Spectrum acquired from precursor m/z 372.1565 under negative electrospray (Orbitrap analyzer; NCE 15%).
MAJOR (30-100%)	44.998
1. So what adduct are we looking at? [M+HCOO]-
2. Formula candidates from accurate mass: C18H21N3O3 (0.0 ppm), C11H27ClN5O2P (-2.4 ppm), C15H22FN3O4 (-3.5 ppm); 18 CHNOPSFCl formulas within 5 ppm
3. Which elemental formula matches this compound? C18H21N3O3
4. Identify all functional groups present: amide, lactam, benzene ring, piperazine
5. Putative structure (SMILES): O=C(C1CC(=O)N(c2ccccc2)C1)N1CCN(C2CC2)C(=O)C1
